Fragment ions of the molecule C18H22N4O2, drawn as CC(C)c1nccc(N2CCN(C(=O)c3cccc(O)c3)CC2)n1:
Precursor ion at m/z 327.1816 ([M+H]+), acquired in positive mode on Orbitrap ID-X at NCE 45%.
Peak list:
70.0648;27
111.0437;5
121.0281;83
137.1068;2
146.0600;4
162.0545;3
164.1180;12
170.0712;5
173.0209;4
189.1023;3
190.0862;100
198.0661;9
207.1605;16
327.1822;18
